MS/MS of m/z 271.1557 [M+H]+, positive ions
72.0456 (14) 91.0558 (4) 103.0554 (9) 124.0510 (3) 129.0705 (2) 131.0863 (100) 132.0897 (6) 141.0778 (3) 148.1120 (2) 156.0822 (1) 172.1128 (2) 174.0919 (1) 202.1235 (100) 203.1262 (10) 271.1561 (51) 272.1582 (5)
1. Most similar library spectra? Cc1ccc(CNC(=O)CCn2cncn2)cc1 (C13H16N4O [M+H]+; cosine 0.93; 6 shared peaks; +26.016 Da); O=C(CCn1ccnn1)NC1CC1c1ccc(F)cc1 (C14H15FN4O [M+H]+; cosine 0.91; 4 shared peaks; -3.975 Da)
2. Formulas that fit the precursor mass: C7H20ClFN8 (+0.3 ppm), C15H18N4O (+1.3 ppm), C11H23FO6 (+2.1 ppm), C15H26S2 (+3.1 ppm), C13H23N2O2P (-4.8 ppm); 16 CHNOPSFCl formulas within 10 ppm
3. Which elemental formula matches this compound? C15H18N4O
4. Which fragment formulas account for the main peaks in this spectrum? 202.1235 C13H16NO+; 131.0863 C10H11+; 72.0456 C3H6NO+
5. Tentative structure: O=C(CCn1ccnn1)NCC1(c2ccccc2)CC1
6. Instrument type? Bruker timsTOF Pro 2
7. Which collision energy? 20 eV
8. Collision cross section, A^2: 160.9
